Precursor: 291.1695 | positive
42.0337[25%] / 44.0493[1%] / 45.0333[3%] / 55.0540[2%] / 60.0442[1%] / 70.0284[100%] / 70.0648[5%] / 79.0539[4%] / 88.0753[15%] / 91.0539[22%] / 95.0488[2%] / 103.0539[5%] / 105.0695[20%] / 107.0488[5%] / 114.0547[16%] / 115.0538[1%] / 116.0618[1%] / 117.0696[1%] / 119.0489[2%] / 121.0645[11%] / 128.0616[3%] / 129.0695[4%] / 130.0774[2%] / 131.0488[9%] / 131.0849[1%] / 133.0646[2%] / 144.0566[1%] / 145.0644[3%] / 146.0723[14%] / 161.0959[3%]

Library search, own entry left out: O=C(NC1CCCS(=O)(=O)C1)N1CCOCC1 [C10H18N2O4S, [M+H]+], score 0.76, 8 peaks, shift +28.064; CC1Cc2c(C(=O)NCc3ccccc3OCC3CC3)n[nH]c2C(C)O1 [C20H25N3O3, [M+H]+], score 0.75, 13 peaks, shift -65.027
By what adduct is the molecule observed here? [M+H]+
Molecular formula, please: C16H22N2O3
Top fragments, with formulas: 114.0547 C5H8NO2+; 105.0695 C8H9+; 91.0539 C7H7+; 70.0284 C3H4NO+; 42.0337 C2H4N+
Translate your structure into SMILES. COc1ccccc1C1(CNC(=O)N2CCOCC2)CC1
Instrument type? Orbitrap ID-X
Collision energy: NCE 60
